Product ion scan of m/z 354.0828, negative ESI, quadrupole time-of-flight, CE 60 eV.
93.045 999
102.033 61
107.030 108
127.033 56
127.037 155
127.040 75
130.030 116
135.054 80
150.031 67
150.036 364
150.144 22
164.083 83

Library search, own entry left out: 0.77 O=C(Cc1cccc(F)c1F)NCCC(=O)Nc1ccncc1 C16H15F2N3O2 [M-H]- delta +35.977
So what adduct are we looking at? [M+Cl]-
Which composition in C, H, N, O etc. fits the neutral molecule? C16H15F2N3O2
Assign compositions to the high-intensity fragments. 150.036 C8H5FNO-; 130.030 C8H4NO-; 127.037 C7H5F2-; 107.030 C7H4F-; 93.045 C5H5N2-
Name: 3-[2-(2,6-difluorophenyl)acetamido]-N-(pyridin-4-yl)propanamide
Enter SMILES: N(C(=O)CCNC(=O)Cc1c(F)cccc1F)c1ccncc1
